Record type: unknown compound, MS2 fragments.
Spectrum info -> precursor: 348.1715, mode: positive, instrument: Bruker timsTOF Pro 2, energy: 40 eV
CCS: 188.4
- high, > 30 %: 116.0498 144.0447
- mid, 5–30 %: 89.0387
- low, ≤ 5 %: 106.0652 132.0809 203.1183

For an [M+H]+ ion, the uncharged species has mass 348.1715 - 1.0073 = 347.1642 Da.
formula_candidates=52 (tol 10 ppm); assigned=C21H21N3O2; error=+2.4 ppm; rdbe=13
Which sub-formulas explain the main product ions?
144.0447 C9H6NO+, loss of C12H16N2O
116.0498 C8H6N+, loss of C13H16N2O2
106.0652 C7H8N+, loss of C14H14N2O2
89.0387 C7H5+, loss of C14H17N3O2
Matched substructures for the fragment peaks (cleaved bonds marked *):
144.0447 *C(=O)c1cccc(CC#N)c1
116.0498 *c1cccc(CC#N)c1
106.0652 *CN(*)c1ccccc1
89.0387 *Cc1cccc(*)c1
Annotation: CCN(C(=O)c1cccc(CC#N)c1)C1CCN(c2ccccc2)C1=O, C21H21N3O2
